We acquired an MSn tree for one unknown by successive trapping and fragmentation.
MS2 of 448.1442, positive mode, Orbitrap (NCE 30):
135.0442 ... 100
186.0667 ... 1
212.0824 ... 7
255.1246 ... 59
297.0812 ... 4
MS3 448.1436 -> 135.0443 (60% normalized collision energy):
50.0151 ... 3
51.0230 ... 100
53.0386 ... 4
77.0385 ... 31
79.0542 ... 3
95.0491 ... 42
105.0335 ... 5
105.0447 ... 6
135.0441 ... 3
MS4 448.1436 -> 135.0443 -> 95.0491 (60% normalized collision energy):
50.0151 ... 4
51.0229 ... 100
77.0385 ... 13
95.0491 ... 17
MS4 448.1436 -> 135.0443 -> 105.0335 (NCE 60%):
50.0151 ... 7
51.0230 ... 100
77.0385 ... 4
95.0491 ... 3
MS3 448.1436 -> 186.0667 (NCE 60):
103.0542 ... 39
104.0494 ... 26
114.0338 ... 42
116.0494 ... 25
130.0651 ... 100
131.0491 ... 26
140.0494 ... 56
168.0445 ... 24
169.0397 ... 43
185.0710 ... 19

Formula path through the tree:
C23H22N5O3S+ -(C15H15N5OS)-> C8H7O2+ -(C2O)-> C6H7O+
C23H22N5O3S+ -(C15H15N5OS)-> C8H7O2+ -(CH2O)-> C7H5O+
C23H22N5O3S+ -(C13H14N2O2S)-> C10H8N3O+
- Ion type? [M+H]+
- What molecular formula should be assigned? C23H21N5O3S
- Give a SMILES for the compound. S=C(NCc1ccc2c(c1)OCO2)N1CCN(c2ncnc3c2oc2ccccc23)CC1
- What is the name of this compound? Amuvatinib
